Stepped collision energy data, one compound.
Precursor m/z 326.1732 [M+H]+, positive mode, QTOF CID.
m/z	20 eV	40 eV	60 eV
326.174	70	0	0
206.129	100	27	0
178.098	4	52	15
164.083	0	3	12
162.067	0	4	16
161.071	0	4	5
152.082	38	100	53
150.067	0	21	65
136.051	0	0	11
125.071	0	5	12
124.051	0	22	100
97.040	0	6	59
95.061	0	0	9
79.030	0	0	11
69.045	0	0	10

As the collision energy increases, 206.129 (C11H16N3O+) gives way to 124.051 (C5H6N3O+) as the dominant ion.
Q: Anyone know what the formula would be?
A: C16H19N7O
Q: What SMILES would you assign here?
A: CCn1ccnc(N2CCC(Nc3cnc(C#N)cn3)CC2)c1=O
